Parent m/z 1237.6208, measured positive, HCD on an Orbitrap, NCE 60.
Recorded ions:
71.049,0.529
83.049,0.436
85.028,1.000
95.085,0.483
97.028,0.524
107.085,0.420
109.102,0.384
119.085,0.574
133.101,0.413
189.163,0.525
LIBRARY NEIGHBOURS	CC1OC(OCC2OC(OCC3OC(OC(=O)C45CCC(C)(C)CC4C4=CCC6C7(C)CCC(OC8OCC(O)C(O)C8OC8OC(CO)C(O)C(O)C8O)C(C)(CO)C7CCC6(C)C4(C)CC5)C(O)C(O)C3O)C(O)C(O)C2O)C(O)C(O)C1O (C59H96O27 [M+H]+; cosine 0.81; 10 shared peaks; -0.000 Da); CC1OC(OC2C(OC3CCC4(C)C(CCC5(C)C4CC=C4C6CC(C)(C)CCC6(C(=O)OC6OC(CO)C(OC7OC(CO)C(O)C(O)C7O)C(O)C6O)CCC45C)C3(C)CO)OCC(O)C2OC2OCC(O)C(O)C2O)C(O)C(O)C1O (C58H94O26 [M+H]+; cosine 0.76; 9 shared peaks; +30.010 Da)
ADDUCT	[M+H]+
FORMULA	C59H96O27
PRECURSOR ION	C59H97O27+
FRAGMENTS	97.028 C5H5O2+; 85.028 C4H5O2+; 83.049 C5H7O+; 71.049 C4H7O+
CLASS	Prenol lipids / Terpene glycosides
NP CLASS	Terpenoids > Triterpenoids > Oleanane triterpenoids
SMILES	CC1OC(OC2C(CO)OC(OCC3OC(OC(=O)C45CCC(C)(C)CC4C4=CCC6C7(C)CCC(OC8OCC(O)C(OC9OC(CO)C(O)C(O)C9O)C8O)C(C)(CO)C7CCC6(C)C4(C)CC5)C(O)C(O)C3O)C(O)C2O)C(O)C(O)C1O
NAME	leiyemudanoside B
